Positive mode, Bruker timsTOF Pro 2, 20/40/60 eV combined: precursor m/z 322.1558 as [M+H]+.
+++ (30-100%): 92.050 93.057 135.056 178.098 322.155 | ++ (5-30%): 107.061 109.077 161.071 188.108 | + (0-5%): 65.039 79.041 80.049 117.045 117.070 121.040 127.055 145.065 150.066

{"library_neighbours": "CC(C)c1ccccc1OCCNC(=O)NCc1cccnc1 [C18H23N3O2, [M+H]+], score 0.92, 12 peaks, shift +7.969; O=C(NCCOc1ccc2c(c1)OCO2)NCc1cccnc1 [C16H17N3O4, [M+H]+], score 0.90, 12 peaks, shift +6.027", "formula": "C19H19N3O2", "fragments": "178.098 C9H12N3O+; 135.056 C7H7N2O+; 92.050 C6H6N+", "groups": "urea; benzene ring; pyridine", "name": "3-[2-(naphthalen-2-yloxy)ethyl]-1-[(pyridin-3-yl)methyl]urea", "smiles": "c12ccccc1cc(OCCNC(=O)NCc1cccnc1)cc2"}
